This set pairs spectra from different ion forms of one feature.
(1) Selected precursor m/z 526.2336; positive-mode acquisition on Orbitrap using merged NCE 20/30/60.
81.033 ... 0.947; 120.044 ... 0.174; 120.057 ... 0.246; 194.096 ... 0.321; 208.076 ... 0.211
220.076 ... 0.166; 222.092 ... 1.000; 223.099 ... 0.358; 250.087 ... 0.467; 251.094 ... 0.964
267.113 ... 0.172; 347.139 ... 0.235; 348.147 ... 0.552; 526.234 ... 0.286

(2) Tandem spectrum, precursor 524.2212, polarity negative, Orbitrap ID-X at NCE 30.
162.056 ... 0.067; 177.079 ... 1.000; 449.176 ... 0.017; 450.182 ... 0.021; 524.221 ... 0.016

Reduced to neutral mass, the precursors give 525.2263 from 526.2336 as [M+H]+, 525.2285 from 524.2212 as [M-H]-.
Proposed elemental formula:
C31H31N3O5
Key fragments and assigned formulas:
from the [M+H]+ precursor, 251.094 C16H13NO2+, 250.087 C16H12NO2+, 223.099 C15H13NO+, 222.092 C15H12NO+, 81.033 C5H5O+
Name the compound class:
Benzodiazines
Structure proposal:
c1cc(OC)c(COc2c(C)cc(NC(C)=O)cc2C)cc1C1Nc2ccccc2C(=O)N1Cc1ccco1
